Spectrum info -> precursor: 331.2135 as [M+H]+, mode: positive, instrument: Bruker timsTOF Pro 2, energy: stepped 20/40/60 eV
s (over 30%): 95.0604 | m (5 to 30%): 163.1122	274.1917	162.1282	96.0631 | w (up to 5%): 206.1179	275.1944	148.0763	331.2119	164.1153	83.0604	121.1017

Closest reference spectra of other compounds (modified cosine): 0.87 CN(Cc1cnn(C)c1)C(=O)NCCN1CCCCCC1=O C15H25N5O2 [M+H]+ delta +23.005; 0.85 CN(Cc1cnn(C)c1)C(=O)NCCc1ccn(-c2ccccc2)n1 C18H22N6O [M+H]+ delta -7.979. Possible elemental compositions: C11H26N10S (-0.1 ppm), C9H28FN8O2P (+1.6 ppm), C18H26N4O2 (+2.0 ppm), C15H30ClF3N2 (+3.8 ppm), C17H30O6 (+6.0 ppm); 19 CHNOPSFCl formulas within 10 ppm. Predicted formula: C18H26N4O2. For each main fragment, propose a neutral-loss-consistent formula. 206.1179 C12H16NO2+; 163.1122 C11H15O+; 162.1282 C11H16N+; 148.0763 C9H10NO+; 95.0604 C5H7N2+. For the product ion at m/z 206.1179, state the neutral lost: C6H11N3. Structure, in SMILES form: Cc1cc2c(o1)CC(C)(C)CC2NC(=O)N(C)Cc1cnn(C)c1.
